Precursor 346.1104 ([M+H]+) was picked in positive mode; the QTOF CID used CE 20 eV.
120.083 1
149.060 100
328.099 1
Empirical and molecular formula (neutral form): C18H19NO4S. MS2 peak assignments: 149.060 C9H9O2+. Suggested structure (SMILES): Cc1ccc(NC(=O)CS(=O)Cc2cccc3c2OCCO3)cc1. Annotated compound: 2-[(2,3-dihydro-1,4-benzodioxin-5-yl)methanesulfinyl]-N-(4-methylphenyl)acetamide.
